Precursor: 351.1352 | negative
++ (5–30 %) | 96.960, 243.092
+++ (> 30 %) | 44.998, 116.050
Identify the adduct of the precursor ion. [M+HCOO]-
Enter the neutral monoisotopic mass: 306.1368
Which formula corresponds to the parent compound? C19H18N2O2
What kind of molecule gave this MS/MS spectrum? Indoles
Which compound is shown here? Fusarindole B
Proposed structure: C(O)(CO)C(c1c[nH]c2ccccc12)c1c[nH]c2ccccc12
MS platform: Orbitrap ID-X
Energy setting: NCE 60
